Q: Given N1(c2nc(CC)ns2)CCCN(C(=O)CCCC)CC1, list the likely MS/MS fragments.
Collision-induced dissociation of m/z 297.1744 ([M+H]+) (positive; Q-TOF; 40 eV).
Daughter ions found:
113.0177 107
115.0337 241
141.0492 173
142.0450 84
156.0598 230
170.0757 370
185.0864 76
213.1178 1000
